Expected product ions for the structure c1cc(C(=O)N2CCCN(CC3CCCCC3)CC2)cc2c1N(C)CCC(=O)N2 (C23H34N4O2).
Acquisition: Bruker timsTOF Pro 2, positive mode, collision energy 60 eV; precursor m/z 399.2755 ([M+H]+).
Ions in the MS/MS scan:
121.0771 11 C7H9N2+
133.0776 46 C8H9N2+
134.0733 4 C7H8N3+
147.0928 9 C9H11N2+
175.0877 14 C10H11N2O+
203.0823 100 C11H11N2O2+
Collision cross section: 206.9
